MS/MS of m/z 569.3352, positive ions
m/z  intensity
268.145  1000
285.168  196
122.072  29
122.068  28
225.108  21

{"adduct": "[2M+H]+", "formula": "C16H20N4O", "fragments": "268.145 C16H18N3O+", "smiles": "O=C(CCc1cccc(CN)c1)N1CCc2[nH]ncc2C1", "instrument": "Bruker timsTOF Pro 2", "collision_energy": "40 eV", "ccs": "224.3"}
